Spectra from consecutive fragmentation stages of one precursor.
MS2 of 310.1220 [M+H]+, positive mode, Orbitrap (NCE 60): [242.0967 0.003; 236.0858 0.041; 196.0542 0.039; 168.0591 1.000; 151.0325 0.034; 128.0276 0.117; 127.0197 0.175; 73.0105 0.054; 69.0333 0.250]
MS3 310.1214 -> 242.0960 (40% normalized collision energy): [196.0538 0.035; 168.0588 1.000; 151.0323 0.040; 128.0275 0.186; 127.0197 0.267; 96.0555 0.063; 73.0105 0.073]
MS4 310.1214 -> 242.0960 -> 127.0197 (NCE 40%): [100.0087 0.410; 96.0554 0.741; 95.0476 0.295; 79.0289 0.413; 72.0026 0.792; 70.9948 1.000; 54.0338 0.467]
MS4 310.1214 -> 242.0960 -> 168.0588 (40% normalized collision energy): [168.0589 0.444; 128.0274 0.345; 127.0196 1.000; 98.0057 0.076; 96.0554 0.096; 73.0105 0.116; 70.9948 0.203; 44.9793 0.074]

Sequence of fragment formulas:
C14H20N3O3S+ -(C4H4O)-> C10H16N3O2S+ -(C6H11O2)-> C4H5N3S+
C14H20N3O3S+ -(C4H4O)-> C10H16N3O2S+ -(C3H6O2)-> C7H10N3S+
1. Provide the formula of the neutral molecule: C14H19N3O3S
2. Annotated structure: CCOC(=O)C(CC)Sc1ccc(NC(=O)C2CC2)nn1
